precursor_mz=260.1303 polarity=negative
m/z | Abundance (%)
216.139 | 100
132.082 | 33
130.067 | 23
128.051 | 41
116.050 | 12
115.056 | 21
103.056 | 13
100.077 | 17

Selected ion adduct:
[M-H]-
What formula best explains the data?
C15H19NO3
State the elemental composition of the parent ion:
C15H18NO3-
Please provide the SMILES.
CCC(C)C(=O)N1CCCc2c(C(=O)O)cccc21
MS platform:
Bruker timsTOF Pro 2
Energy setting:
40 eV
CCS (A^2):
167.5
